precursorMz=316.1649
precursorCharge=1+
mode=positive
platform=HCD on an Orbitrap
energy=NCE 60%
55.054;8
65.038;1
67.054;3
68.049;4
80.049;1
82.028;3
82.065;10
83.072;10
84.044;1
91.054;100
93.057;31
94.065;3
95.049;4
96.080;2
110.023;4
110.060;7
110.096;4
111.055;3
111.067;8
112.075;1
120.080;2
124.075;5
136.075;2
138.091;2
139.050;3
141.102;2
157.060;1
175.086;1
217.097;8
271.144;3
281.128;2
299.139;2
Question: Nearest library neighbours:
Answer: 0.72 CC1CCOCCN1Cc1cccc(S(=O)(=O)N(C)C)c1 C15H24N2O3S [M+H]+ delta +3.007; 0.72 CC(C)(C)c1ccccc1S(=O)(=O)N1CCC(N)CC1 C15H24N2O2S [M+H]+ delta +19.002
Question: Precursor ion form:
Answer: [M+H]+
Question: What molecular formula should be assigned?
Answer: C17H21N3O3
Question: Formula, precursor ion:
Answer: C17H22N3O3+
Question: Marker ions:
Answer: 91.054 = benzyl/tropylium
Question: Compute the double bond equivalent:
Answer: 9
Question: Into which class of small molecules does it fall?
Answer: Carboxylic acids and derivatives / Amino acids, peptides, and analogues
Question: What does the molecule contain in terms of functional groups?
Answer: amide, imide, tertiary amine, benzene ring, piperidine
Question: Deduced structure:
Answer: NC(=O)C1CCN(C2CC(=O)N(Cc3ccccc3)C2=O)CC1
